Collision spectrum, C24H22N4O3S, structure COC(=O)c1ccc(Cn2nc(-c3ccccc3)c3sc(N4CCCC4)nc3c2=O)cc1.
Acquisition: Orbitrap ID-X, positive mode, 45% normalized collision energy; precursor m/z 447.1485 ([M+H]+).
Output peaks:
[149.059,100%]
[121.064,21%]
[447.148,16%]
[298.088,10%]
[297.080,8%]
[415.122,4%]
[270.056,4%]
[284.085,3%]
